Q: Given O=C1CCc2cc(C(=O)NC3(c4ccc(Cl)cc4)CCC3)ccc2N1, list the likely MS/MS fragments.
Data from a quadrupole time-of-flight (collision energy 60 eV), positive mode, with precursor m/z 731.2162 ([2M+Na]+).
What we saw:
MAJOR (above 30% of base peak): m/z 165.0472 [C10H10Cl+]	191.0823 [C10H11N2O2+]
MODERATE (5-30%): m/z 91.0536 [C7H7+]	129.0704 [C10H9+]	130.0756	137.0144 [C8H6Cl+]	148.0779	174.0535
MINOR (below 5%): m/z 102.0450
